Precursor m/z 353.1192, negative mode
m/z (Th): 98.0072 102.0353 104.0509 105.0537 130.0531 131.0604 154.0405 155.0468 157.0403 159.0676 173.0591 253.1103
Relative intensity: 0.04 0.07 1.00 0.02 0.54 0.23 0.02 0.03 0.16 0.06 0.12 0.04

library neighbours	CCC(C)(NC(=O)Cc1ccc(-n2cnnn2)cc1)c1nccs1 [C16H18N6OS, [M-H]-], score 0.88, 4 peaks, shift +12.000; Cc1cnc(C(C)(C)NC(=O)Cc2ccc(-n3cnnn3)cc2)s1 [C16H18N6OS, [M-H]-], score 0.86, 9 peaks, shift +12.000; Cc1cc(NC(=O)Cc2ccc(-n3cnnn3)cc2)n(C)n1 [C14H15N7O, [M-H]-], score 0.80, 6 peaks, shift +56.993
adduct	[M-H]-
formula	C17H18N6OS
fragments	159.0676 C8H7N4-, 104.0509 C7H6N-, 102.0353 C7H4N-, 98.0072 C4H4NS-
groups	amide; benzene ring; thiazole
smiles	Cc1cnc(C(NC(=O)Cc2ccc(-n3cnnn3)cc2)C2CC2)s1
name	N-[cyclopropyl(5-methyl-1,3-thiazol-2-yl)methyl]-2-[4-(1H-1,2,3,4-tetrazol-1-yl)phenyl]acetamide
instrument	Bruker timsTOF Pro 2
collision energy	40 eV
ccs	188.5
